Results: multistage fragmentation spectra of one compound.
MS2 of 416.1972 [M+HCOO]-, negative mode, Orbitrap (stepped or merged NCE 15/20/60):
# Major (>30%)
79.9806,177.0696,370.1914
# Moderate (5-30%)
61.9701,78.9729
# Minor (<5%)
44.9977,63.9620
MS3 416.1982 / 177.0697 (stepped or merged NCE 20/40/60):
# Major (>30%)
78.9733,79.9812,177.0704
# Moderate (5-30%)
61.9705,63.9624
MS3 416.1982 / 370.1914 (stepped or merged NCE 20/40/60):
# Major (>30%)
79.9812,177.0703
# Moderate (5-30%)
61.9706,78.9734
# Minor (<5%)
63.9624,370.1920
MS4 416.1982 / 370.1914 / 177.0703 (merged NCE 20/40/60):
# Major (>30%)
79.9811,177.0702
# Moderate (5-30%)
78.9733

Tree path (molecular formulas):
C17H30N5O5S-, minus C11H17N3O3 gives C6H13N2O2S-
C17H30N5O5S-, minus CH2O2 gives C16H28N5O3S-, minus C10H15N3O gives C6H13N2O2S-
Formula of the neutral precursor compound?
C16H29N5O3S
Compound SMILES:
CCc1nn(C)c(CC)c1CNC(=O)N1CCC(CS(N)(=O)=O)CC1
